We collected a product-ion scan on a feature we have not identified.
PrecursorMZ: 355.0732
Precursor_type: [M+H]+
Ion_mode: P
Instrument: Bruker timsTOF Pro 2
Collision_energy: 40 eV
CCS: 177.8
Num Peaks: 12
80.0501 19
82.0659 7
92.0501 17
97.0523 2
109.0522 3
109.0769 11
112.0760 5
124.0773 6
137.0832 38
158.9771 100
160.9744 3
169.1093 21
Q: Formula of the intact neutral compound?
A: C15H16Cl2N4O2
Q: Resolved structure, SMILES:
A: COC1CN(C(=O)Cc2cccc(Cl)c2Cl)CC1c1c[nH]nn1
Q: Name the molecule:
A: 2-(2,3-dichlorophenyl)-1-[(3S,4S)-3-methoxy-4-(1H-1,2,3-triazol-4-yl)pyrrolidin-1-yl]ethan-1-one
